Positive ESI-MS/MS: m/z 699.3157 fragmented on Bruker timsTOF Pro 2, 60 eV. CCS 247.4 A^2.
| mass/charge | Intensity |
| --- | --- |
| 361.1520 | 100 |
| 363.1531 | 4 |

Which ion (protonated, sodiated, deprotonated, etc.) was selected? [2M+Na]+
Suggest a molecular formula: C20H22N2O3
